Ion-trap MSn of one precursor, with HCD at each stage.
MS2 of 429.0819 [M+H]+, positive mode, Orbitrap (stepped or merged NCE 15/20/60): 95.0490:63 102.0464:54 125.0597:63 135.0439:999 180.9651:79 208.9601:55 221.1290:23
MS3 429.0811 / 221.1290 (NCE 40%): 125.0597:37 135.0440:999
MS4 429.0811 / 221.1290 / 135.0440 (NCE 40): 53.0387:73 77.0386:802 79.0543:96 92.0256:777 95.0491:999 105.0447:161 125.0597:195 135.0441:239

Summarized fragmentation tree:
C21H22BrN2O3+, minus C9H5BrO gives C12H17N2O2+, minus C4H10N2 gives C8H7O2+
Formula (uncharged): C21H21BrN2O3. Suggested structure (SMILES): C(=CC(=O)N1CCN(C(=O)c2ccc(OC)cc2)CC1)c1ccc(Br)cc1.
